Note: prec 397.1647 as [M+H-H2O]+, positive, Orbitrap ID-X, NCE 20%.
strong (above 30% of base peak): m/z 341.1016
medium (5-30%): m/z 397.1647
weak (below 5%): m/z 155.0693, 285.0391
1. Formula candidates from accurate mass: C23H26O7 (+0.3 ppm), C13H24F2N6O7 (+1.3 ppm), C24H30O2S2 (-1.8 ppm), C18H27ClN4O5 (+2.4 ppm), C14H25F3N6O3S (+4.6 ppm); 72 CHNOPSFCl formulas within 5 ppm
2. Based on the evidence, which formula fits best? C23H26O7
3. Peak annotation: 341.1016 C19H17O6+, 285.0391 C15H9O6+
4. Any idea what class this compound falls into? Organoheterocyclic compounds > Benzopyrans
5. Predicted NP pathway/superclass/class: Shikimates and Phenylpropanoids > Xanthones > Plant xanthones
6. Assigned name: Garcinone C
7. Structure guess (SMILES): CC(C)=CCc1c(O)cc2oc3cc(O)c(O)c(CCC(C)(C)O)c3c(=O)c2c1O
8. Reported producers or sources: Garcinia mangostana, Garcinia xipshuanbannaensis
